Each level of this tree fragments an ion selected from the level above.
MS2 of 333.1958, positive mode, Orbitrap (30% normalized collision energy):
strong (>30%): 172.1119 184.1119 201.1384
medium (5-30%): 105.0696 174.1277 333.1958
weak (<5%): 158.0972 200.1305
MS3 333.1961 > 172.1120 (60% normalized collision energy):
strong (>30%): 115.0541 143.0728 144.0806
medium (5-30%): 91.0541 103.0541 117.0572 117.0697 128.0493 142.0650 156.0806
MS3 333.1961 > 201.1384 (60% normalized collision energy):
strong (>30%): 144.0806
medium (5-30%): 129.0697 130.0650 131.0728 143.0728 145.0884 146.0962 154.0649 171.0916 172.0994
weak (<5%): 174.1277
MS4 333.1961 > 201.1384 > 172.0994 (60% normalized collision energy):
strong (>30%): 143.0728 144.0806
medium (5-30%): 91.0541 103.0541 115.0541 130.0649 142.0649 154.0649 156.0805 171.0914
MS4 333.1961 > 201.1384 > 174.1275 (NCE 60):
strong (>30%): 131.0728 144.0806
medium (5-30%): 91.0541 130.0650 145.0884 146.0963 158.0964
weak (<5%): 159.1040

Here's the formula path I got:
C22H25N2O+ -(C10H11NO)-> C12H14N+
C22H25N2O+ -(C9H8O)-> C13H17N2+ -(C2H5)-> C11H12N2+
C22H25N2O+ -(C9H8O)-> C13H17N2+ -(CHN)-> C12H16N+
By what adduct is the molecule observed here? [M+H]+. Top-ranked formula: C22H24N2O. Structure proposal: CCn1cc2c3c(cccc31)CN(C(=O)Cc1ccccc1C)CC2. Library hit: 1-(1-ETHYL-1,3,4,6-TETRAHYDRO-5H-AZEPINO[5,4,3-CD]INDOL-5-YL)-2-(2-METHYLPHENYL)-1-ETHANONE.
